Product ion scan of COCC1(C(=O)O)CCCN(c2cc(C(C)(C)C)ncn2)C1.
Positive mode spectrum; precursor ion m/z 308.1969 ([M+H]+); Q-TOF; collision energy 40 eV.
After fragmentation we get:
216.150 6 C13H18N3+
217.158 14
218.165 16 C13H20N3+
232.181 68 C14H22N3+
278.151 8 C14H20N3O3+
292.166 20 C15H22N3O3+
293.173 22 C15H23N3O3+
308.197 100 C16H26N3O3+
Ion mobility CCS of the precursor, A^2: 173.2
